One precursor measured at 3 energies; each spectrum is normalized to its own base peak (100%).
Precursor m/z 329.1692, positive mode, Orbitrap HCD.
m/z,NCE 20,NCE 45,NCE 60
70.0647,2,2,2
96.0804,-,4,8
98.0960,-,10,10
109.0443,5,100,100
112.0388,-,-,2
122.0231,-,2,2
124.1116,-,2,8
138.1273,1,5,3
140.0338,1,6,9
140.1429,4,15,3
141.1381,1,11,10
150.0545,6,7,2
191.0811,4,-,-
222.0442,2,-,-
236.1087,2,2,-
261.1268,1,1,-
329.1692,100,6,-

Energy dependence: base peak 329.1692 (C16H26FN2O2S+) at low CE -> 109.0443 (C7H6F+) at high CE.
Ion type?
[M+H]+
Anyone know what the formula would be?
C16H25FN2O2S
Compound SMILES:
CC(C)N1CCC(CNS(=O)(=O)Cc2ccc(F)cc2)CC1
